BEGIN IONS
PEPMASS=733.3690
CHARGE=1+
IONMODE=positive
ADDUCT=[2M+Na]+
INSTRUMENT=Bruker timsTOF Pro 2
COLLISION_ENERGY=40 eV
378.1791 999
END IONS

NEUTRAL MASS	355.1896
FORMULA	C20H25N3O3
FRAGMENTS	378.1791 C20H25N3NaO3+
RDBE	10
